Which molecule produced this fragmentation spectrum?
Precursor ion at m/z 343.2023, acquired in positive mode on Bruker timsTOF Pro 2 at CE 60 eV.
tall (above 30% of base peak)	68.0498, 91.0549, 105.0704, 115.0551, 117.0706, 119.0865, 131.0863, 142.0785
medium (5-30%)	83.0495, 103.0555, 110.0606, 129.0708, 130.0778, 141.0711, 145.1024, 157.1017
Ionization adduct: [M+H]+. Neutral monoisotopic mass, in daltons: 342.1943. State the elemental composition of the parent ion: C20H27N2O3+. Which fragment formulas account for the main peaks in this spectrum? 131.0863 C10H11+; 119.0865 C9H11+; 117.0706 C9H9+; 105.0704 C8H9+; 91.0549 C7H7+. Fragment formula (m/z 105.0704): C8H9+. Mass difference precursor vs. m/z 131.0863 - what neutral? C10H16N2O3. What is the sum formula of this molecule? C20H26N2O3. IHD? 9. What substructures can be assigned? amide, benzene ring. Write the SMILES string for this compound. C1COCCC1(C(=O)N(C)Cc1c(C)noc1C)c1ccccc1C.
